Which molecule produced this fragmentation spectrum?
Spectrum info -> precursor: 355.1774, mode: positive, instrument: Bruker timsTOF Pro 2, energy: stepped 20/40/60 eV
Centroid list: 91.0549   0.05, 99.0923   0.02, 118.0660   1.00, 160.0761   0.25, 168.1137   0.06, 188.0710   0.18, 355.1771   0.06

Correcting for [M+H]+, the parent compound comes out at 355.1774 - 1.0073 = 354.1701 Da.
Tolerance 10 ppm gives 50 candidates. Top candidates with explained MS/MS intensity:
C16H23FN4O4 -0.6 ppm, 100%
C12H22N10OS +0.7 ppm, 100%
C17H27N2O4P -2.0 ppm, 100%
C19H22N4O3 +2.6 ppm, 100%
Parsimony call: C19H22N4O3 (+2.6 ppm, RDBE 11) beats C16H23FN4O4, which covers the fragments equally but needs more heteroatom kinds.
Working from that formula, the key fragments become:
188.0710 C11H10NO2+, loss of C8H13N3O
168.1137 C8H14N3O+, loss of C11H9NO2
160.0761 C10H10NO+, loss of C9H13N3O2
118.0660 C8H8N+, loss of C11H15N3O3
91.0549 C7H7+, loss of C12H16N4O3; benzyl/tropylium
Structure: CC(=O)N1c2ccccc2CC1C(=O)N1CCN(Cc2ccon2)CC1 (C19H22N4O3).
